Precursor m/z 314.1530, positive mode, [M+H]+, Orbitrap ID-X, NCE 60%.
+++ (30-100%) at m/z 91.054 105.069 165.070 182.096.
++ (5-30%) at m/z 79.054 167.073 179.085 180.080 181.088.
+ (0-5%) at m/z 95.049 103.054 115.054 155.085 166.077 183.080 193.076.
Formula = C22H19NO
Smiles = O=C(CCc1ccccc1)Nc1ccc2c(c1)Cc1ccccc1-2
